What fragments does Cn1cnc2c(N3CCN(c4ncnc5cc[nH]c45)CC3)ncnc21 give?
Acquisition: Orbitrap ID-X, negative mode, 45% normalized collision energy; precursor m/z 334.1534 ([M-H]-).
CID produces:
strong (>30%): 148.0620 [C6H6N5-]
medium (5-30%): 159.0667 [C8H7N4-] 185.0823 [C10H9N4-]
weak (<5%): 133.0385 [C5H3N5-]
